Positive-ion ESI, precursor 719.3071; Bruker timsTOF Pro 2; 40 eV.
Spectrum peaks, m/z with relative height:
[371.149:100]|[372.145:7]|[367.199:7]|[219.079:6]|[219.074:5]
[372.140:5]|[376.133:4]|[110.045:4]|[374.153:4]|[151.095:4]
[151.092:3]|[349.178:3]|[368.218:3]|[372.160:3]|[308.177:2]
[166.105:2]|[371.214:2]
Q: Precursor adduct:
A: [2M+Na]+
Q: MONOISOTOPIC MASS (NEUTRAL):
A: 348.1586
Q: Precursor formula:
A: C40H40N8NaO4+
Q: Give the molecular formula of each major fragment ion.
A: 371.149 C20H20N4NaO2+
Q: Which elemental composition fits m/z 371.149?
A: C20H20N4NaO2+
Q: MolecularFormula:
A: C20H20N4O2
Q: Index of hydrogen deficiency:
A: 13
Q: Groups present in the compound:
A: amide; benzene ring; pyridine; pyrrolidine; pyrazole
Q: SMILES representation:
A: C12(CCc3ccccc3O1)CCN(C(=O)c1cnc3n[nH]c(C)c3c1)C2
